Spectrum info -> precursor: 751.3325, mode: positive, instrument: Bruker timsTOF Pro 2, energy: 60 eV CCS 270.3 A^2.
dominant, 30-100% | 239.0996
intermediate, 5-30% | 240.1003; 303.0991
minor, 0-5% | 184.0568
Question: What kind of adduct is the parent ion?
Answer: [2M+Na]+
Question: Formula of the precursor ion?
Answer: C36H44F4N8NaO4+
Question: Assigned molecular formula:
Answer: C18H22F2N4O2
Question: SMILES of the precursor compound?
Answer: CC(C)Cc1nc(CN2CCN(C(=O)c3cc(F)ccc3F)CC2)no1
Question: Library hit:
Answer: 1-(2,5-difluorobenzoyl)-4-{[5-(2-methylpropyl)-1,2,4-oxadiazol-3-yl]methyl}piperazine
